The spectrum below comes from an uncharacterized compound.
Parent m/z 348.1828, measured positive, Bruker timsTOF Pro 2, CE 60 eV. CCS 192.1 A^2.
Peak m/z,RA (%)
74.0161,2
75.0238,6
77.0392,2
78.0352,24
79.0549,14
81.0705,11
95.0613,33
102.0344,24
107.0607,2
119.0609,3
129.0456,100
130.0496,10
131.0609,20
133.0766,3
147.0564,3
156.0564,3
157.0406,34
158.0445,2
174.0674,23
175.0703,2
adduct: [M+H]+
formula: C20H21N5O
smiles: c1cccnc1NC1CCC(NC(=O)c2cnc3cnccc3c2)CC1
